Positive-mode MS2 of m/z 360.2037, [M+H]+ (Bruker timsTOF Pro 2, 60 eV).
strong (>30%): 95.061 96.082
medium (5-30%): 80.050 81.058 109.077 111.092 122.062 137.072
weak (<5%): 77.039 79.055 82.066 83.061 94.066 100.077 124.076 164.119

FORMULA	C18H25N5O3
SMILES	Cn1nccc1CCC(=O)N1CCCC(O)(Cc2nc(C3CC3)no2)C1
